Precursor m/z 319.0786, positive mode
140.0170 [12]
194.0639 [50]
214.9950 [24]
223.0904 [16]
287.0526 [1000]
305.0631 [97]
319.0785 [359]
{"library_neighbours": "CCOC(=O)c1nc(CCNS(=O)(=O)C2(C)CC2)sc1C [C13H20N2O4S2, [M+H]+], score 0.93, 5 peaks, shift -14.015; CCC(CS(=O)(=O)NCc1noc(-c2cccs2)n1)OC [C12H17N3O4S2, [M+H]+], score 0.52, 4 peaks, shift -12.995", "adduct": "[M+H]+", "candidate_formulas": "C12H18N2O4S2 (+1.6 ppm), C16H10N6S (+8.0 ppm), C12H15FN2O5S (+8.7 ppm); 82 CHNOPSFCl formulas within 10 ppm", "formula": "C12H18N2O4S2", "neutral_losses": "CH4O (methanol) to 287.0526", "smiles": "COC(=O)c1nc(CCNS(=O)(=O)C2(C)CC2)sc1C", "name": "methyl 5-methyl-2-[2-(1-methylcyclopropanesulfonamido)ethyl]-1,3-thiazole-4-carboxylate", "instrument": "Bruker timsTOF Pro 2", "collision_energy": "20 eV", "ccs": "167.4"}
